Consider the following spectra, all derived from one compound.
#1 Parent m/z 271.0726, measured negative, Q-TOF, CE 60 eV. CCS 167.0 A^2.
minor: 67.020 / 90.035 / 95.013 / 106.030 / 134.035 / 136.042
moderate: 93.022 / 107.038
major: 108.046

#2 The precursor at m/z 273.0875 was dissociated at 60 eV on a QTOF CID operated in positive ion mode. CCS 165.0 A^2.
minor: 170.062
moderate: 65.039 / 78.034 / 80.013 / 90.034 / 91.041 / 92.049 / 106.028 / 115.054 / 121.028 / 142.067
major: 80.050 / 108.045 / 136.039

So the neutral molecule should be 272.0799 from 271.0726 as [M-H]-; 272.0802 from 273.0875 as [M+H]+.
Question: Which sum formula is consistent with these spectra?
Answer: C14H12N2O4
Question: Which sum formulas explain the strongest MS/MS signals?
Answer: from the [M-H]- precursor, 108.046 C6H6NO-, 107.038 C6H5NO-, 93.022 C5H3NO-, 90.035 C6H4N-
Question: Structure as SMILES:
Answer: Cc1cc(=O)[nH]cc1C(=O)Nc1ccc2c(c1)OCO2
